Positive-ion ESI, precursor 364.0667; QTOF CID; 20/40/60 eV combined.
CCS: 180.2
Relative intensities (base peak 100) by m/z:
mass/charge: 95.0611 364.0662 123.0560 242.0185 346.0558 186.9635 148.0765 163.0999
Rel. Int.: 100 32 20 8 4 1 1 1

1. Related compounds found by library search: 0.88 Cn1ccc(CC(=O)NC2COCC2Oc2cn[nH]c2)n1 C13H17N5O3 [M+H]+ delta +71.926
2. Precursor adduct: [M+H]+
3. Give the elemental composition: C16H18BrN3O2
4. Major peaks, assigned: 346.0558 C16H17BrN3O+, 242.0185 C10H13BrNO+, 123.0560 C6H7N2O+, 95.0611 C5H7N2+
5. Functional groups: amide; benzene ring; pyrazole; aryl bromide
6. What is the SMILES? Cn1ccc(CC(=O)N2CC(C)(C)Oc3cc(Br)ccc32)n1
